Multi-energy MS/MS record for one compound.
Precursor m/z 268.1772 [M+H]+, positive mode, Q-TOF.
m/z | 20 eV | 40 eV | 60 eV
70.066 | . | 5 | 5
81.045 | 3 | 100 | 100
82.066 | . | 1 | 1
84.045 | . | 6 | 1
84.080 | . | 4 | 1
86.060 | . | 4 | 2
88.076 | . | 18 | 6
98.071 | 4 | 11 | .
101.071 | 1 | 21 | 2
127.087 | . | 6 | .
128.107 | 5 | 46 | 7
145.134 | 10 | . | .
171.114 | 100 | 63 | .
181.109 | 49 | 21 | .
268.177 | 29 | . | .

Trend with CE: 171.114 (C8H15N2O2+) dominant early, 81.045 (C4H5N2+) dominant late.
Label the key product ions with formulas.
181.109 C8H13N4O+; 171.114 C8H15N2O2+; 128.107 C7H14NO+; 101.071 C4H9N2O+; 98.071 C4H8N3+; 88.076 C4H10NO+; 81.045 C4H5N2+
MolecularFormula:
C12H21N5O2
SMILES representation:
N(Cc1cc[nH]n1)C(=O)NCC(C)N1CCOCC1
